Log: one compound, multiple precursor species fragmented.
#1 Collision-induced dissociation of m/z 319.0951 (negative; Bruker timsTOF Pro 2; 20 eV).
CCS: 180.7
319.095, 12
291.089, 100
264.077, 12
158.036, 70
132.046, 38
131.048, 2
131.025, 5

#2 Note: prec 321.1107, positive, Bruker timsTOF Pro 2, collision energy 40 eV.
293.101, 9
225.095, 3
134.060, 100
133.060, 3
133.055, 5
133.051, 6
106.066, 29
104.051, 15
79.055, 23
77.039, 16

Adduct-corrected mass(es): 320.1024 from 319.0951 as [M-H]-; 320.1034 from 321.1107 as [M+H]+.
Formula	C16H12N6O2
Fragments	from the [M+H]+ precursor, 133.055 C8H7NO+; 106.066 C7H8N+; 104.051 C7H6N+; 79.055 C6H7+; 77.039 C6H5+
Smiles	Cc1ccc2oc(C(=O)Nc3ccc(-n4cnnn4)cc3)cc2n1
